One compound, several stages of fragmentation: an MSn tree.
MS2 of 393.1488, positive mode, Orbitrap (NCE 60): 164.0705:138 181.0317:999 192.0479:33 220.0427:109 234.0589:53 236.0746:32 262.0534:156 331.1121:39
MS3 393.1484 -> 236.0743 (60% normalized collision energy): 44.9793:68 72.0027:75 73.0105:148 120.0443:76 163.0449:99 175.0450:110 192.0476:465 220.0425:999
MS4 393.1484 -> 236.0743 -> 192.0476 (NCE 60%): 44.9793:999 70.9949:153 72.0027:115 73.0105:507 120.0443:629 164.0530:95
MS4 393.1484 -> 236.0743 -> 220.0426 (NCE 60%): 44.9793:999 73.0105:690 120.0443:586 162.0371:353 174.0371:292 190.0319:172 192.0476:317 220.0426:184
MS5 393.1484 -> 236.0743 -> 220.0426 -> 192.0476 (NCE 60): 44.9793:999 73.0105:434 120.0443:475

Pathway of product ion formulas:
C19H25N2O5S+ -(C7H11NO3)-> C12H14NO2S+ -(C2H4O)-> C10H10NOS+
C19H25N2O5S+ -(C7H11NO3)-> C12H14NO2S+ -(CH4)-> C11H10NO2S+ -(CO)-> C10H10NOS+
Question: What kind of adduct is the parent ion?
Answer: [M+H]+
Question: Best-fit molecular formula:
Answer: C19H24N2O5S
Question: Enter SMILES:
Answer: COc1ccc(-c2nc(C)c(C(=O)NC(CC(C)C)C(=O)O)s2)cc1OC
Question: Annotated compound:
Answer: EiM08-12818
